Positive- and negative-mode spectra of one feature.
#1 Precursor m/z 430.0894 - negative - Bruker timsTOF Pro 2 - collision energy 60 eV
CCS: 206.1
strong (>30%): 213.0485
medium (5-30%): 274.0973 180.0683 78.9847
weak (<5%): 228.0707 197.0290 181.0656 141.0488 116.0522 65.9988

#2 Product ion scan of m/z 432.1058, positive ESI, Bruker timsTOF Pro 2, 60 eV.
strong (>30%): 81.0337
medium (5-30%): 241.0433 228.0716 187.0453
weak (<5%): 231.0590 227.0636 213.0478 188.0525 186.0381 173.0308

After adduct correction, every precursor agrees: 431.0967 from 430.0894 as [M-H]-, 431.0985 from 432.1058 as [M+H]+.
{"formula": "C20H21N3O4S2", "fragments": "from the [M+H]+ precursor, 241.0433 C13H9N2OS+, 213.0478 C12H9N2S+, 188.0525 C11H10NS+, 186.0381 C11H8NS+, 81.0337 C5H5O+", "smiles": "CC1Cc2cc(-c3csc(CC(=O)NCc4ccco4)n3)ccc2N1S(C)(=O)=O"}
